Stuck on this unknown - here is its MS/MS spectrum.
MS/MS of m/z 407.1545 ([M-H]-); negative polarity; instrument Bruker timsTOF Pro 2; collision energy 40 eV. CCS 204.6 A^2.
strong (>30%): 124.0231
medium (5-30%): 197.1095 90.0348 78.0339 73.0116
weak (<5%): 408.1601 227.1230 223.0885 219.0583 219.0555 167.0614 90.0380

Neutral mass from [M-H]-: 407.1545 + 1.0073 = 408.1618 Da.
Elemental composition C22H24N4O2S (-0.5 ppm, RDBE 13), picked from 156 formulas within 10 ppm.
Annotated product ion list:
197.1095 C13H13N2-, loss of C9H10N2O2S
124.0231 C6H6NS-, loss of C16H17N3O2
78.0339 C5H4N-, loss of C17H19N3O2S
Observed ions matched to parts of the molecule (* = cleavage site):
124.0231 *c1nc(C2CC2)cs1
These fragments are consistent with (2S,3S)-2-(1-benzyl-1H-pyrazol-4-yl)-N-[(4-cyclopropyl-1,3-thiazol-2-yl)methyl]oxolane-3-carboxamide, C22H24N4O2S (O=C(NCc1nc(C2CC2)cs1)C1CCOC1c1cnn(Cc2ccccc2)c1).
